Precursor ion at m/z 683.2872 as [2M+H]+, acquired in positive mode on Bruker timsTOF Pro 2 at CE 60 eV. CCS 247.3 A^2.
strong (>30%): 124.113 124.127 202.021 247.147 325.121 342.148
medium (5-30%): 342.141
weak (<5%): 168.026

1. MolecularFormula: C15H23N3O4S
2. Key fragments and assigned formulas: 342.148 C15H24N3O4S+, 325.121 C15H21N2O4S+, 124.113 C8H14N+
3. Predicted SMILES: CS(=O)(=O)NCc1ccc(C(=O)NC2CC2C2CCNCC2)o1
